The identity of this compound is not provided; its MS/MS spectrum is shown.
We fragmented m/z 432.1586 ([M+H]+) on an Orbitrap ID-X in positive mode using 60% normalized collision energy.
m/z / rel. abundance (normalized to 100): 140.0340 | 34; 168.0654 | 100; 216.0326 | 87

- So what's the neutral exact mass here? 431.1515
- Give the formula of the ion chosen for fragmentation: C21H26N3O5S+
- What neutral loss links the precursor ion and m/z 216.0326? C13H16N2O
- Elemental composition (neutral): C21H25N3O5S
- RDB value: 11
- Best-matching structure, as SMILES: CCOC(=O)c1cc(S(=O)(=O)N2CCCC2C(=O)N2CCc3ccccc32)cn1C
- What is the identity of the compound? ETHYL 4-{[2-(2,3-DIHYDRO-1H-INDOLE-1-CARBONYL)PYRROLIDIN-1-YL]SULFONYL}-1-METHYL-1H-PYRROLE-2-CARBOXYLATE
